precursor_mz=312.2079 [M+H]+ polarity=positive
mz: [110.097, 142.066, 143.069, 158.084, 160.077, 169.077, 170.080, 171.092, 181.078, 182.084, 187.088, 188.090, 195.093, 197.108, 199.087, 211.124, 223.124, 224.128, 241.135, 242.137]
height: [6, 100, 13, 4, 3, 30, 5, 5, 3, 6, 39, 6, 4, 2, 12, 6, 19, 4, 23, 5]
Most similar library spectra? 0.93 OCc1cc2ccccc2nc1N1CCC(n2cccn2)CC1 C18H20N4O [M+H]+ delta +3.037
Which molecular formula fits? C19H25N3O
What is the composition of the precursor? C19H26N3O+
Rings/DBs: 9
Any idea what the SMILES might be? OCc1cc2ccccc2nc1N1CCC(N2CCCC2)CC1
Instrument: Bruker timsTOF Pro 2
Energy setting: 40 eV
CCS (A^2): 170.8
